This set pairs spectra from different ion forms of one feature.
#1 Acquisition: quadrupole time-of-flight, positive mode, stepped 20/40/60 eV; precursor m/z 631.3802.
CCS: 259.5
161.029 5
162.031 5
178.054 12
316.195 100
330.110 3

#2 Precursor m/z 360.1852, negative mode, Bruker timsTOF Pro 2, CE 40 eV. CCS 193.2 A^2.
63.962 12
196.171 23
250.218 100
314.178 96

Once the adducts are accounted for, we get 315.1865 from 631.3802 as [2M+H]+, 315.1870 from 360.1852 as [M+HCOO]-.
1. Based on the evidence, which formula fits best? C16H29NO3S
2. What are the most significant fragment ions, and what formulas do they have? from the [M+HCOO]- precursor, 314.178 C16H28NO3S-, 250.218 C16H28NO-, 196.171 C12H22NO-, 63.962 O2S-
3. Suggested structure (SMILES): CC1(C)CC(NC(=O)CC2CCS(=O)(=O)C2)CC(C)(C)C1
